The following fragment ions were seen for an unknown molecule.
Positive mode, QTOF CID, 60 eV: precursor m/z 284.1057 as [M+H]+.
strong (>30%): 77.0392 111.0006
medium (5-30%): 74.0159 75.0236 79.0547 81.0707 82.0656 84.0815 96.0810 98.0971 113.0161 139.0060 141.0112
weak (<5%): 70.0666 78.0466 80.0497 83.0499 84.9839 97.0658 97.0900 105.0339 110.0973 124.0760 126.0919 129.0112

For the [M+H]+ case the neutral comes to 284.1057 - 1.0073 = 283.0984 Da.
How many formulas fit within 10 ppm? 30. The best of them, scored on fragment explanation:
C14H18ClNO3 +3.2 ppm, 92%
C13H18NO4P +3.8 ppm, 92%
C12H15ClFN5 -5.6 ppm, 86%
The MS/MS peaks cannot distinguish C14H18ClNO3 from C13H18NO4P. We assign C14H18ClNO3 (+3.2 ppm error, RDBE 6).
Formulas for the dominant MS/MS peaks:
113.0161 C6H6Cl+, loss of C8H13NO3
111.0006 C6H4Cl+, loss of C8H15NO3
82.0656 C5H8N+, loss of C9H11ClO3
77.0392 C6H5+, loss of C8H14ClNO3; phenyl
75.0236 C6H3+, loss of C8H16ClNO3
Compound: CC1(CO)CCCN1C(=O)COc1ccccc1Cl; Formula: C14H18ClNO3
Stereo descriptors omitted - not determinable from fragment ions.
